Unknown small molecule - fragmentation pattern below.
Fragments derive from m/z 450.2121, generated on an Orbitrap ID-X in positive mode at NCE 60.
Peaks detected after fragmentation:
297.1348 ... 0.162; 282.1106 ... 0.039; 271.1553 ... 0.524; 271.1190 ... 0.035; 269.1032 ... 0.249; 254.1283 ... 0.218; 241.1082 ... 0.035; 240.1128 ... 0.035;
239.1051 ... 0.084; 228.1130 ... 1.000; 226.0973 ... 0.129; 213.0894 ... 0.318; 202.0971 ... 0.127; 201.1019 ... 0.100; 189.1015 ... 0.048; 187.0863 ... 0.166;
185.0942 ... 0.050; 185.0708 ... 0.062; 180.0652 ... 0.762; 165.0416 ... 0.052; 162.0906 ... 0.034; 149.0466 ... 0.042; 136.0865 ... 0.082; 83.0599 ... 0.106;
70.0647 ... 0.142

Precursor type [M+H]+; M(neutral) = 450.2121 - 1.0073 = 449.2048 Da.
5 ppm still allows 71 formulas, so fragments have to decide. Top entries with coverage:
C18H28N9O3P -1.0 ppm, 100%
C19H28ClN9O2 -1.4 ppm, 99%
C22H29F2N5OS -2.8 ppm, 87%
C24H27N5O4 -3.3 ppm, 100%
Result: C24H27N5O4 (-3.3 ppm, RDBE 14). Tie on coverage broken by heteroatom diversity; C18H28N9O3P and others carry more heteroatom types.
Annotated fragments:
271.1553 C15H19N4O+, loss of C9H9NO3
269.1032 C14H13N4O2+, loss of C10H15NO2
228.1130 C13H14N3O+, loss of C11H14N2O3
213.0894 C12H11N3O+, loss of C12H17N2O3
180.0652 C9H10NO3+, loss of C15H18N4O
Substructure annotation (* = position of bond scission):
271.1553 *N1CCN(c2ccc(-c3ccc(OC)cc3)nn2)CC1
180.0652 *C(=O)Nc1cc(OC)cc(OC)c1
Solution: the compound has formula C24H27N5O4 and SMILES COc1ccc(-c2ccc(N3CCN(C(=O)Nc4cc(OC)cc(OC)c4)CC3)nn2)cc1.
